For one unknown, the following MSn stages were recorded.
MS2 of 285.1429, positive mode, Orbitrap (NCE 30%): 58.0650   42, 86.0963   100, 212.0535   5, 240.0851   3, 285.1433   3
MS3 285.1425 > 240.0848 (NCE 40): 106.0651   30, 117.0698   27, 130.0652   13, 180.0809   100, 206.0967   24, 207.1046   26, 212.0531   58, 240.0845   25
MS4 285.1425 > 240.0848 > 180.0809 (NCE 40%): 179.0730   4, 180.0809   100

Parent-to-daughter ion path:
C17H21N2S+ -(C2H7N)-> C15H14NS+ -(C2H4S)-> C13H10N+
Adduct	[M+H]+
Formula	C17H20N2S
Class	Phenothiazines
Smiles	CN(C)CCCN1c2ccccc2Sc2ccccc21
Name	promazine
